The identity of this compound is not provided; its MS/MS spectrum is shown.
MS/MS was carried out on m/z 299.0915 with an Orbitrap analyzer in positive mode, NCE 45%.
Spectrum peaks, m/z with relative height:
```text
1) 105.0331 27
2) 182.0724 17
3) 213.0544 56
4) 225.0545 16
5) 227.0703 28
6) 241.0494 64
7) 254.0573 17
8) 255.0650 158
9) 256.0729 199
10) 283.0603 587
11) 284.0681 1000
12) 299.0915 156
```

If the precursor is [M+H]+, then M = 299.0915 - 1.0073 = 298.0842 Da.
At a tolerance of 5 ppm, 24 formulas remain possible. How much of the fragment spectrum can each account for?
C8H16FN4O5P 0.0 ppm, 99%
C17H14O5 +0.3 ppm, 99%
C9H16ClFN4O4 -0.6 ppm, 99%
C15H16F2O2S +1.1 ppm, 99%
Parsimony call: C17H14O5 (+0.3 ppm, RDBE 11) beats C15H16F2O2S, which covers the fragments equally but needs more heteroatom kinds.
Key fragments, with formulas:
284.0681 C16H12O5+, loss of a methyl radical (CH3)
283.0603 C16H11O5+, loss of CH4
256.0729 C15H12O4+, loss of C2H3O
255.0650 C15H11O4+, loss of C2H4O
241.0494 C14H9O4+, loss of C3H6O
Which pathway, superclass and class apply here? Shikimates and Phenylpropanoids; Flavonoids; Flavonols
Answer: 5-Hydroxy-3,7-dimethoxyflavone; C17H14O5; COc1cc(O)c2c(=O)c(OC)c(-c3ccccc3)oc2c1
Remember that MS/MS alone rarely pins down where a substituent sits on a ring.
